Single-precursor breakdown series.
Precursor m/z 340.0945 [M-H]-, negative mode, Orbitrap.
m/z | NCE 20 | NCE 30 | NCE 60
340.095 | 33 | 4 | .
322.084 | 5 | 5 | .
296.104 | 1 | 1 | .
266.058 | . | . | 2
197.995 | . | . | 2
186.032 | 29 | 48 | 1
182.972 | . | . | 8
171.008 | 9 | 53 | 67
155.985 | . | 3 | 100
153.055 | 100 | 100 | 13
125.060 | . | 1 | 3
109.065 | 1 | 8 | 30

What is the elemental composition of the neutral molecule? C16H20ClNO5. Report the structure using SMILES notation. COc1cc(NC(=O)C2CCCCC2C(=O)O)c(OC)cc1Cl.
